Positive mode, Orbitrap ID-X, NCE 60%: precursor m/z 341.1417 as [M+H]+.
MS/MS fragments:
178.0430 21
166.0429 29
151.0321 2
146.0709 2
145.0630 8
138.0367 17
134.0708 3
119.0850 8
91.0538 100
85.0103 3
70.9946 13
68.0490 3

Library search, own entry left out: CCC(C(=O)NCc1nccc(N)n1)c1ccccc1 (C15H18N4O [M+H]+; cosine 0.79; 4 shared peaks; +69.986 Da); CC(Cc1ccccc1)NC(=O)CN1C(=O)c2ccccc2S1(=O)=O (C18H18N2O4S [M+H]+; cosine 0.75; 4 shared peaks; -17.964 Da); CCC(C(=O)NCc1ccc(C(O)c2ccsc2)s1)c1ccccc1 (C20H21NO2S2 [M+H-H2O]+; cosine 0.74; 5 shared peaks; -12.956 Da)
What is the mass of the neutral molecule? 340.1358
Possible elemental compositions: C12H23Cl2FN6 (-0.3 ppm), C20H21ClN2O (+0.5 ppm), C7H20ClF3N8O2 (-1.6 ppm), C18H20N4OS (-4.0 ppm), C10H22ClFN8S (-4.8 ppm); 32 CHNOPSFCl formulas within 5 ppm
Assigned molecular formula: C18H20N4OS
Report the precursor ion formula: C18H21N4OS+
What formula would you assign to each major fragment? 178.0430 C8H8N3S+; 166.0429 C7H8N3S+; 119.0850 C9H11+; 91.0538 C7H7+
Which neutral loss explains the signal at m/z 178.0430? C10H13NO
Detected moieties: amide; benzene ring; pyrazole; thiazole
Assigned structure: CCC(C(=O)NCCc1csc(-n2cccn2)n1)c1ccccc1
